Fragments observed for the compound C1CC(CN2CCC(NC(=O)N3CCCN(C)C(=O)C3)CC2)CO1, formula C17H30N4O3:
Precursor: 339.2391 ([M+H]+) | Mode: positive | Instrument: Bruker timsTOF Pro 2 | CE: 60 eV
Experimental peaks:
mz, int, annotation
70.0659, 12, C4H8N+
82.0658, 3, C5H8N+
83.0498, 5, C5H7O+
83.0736, 2, C5H9N+
84.0815, 3, C5H10N+
96.0452, 3, C5H6NO+
96.0815, 11, C6H10N+
97.0768, 2, C5H9N2+
98.0971, 97, C6H12N+
125.0715, 4, C6H9N2O+
127.0875, 39, C6H11N2O+
139.0871, 100, C7H11N2O+
211.1449, 17, C11H19N2O2+
